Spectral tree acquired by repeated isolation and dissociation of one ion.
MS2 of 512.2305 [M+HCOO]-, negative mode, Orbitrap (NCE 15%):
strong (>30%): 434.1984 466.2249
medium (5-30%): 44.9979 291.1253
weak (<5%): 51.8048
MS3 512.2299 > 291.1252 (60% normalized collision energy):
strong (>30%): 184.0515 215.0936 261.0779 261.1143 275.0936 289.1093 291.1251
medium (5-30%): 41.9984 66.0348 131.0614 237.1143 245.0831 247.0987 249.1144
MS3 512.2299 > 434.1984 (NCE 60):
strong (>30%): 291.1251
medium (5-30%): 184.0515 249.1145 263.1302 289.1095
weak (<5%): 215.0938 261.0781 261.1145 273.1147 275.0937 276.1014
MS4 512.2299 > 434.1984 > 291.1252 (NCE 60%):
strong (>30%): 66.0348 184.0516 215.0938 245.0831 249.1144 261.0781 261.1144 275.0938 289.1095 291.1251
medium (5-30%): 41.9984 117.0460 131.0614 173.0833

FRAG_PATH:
C29H30N5O4- -(C12H15NO3)-> C17H15N4O-
C29H30N5O4- -(C2H6O3)-> C27H24N5O- -(C10H9N)-> C17H15N4O-
Formula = C28H29N5O2
Name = N-[2-(1H-INDOL-3-YL)ETHYL]-3-{6-METHOXY-3,4-DIMETHYL-1-PHENYL-1H-PYRAZOLO[3,4-B]PYRIDIN-5-YL}PROPANAMIDE
Smiles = COc1nc2c(c(C)nn2-c2ccccc2)c(C)c1CCC(=O)NCCc1c[nH]c2ccccc12
